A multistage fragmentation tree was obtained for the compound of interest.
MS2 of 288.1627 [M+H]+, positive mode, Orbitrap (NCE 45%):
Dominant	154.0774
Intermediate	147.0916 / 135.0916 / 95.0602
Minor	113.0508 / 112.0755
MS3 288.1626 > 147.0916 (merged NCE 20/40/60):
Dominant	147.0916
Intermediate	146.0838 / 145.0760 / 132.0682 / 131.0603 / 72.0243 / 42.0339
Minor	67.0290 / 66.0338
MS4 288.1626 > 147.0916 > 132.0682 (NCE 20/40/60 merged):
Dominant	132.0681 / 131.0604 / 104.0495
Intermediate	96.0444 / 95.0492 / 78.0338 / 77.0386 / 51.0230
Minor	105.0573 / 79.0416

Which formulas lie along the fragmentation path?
C15H19FN5+ -(C6H8FN3)-> C9H11N2+ -(CH3)-> C8H8N2+
formula: C15H18FN5
smiles: Cc1cc(C)nc(C2CN(c3nc(C)nc(C)c3F)C2)n1
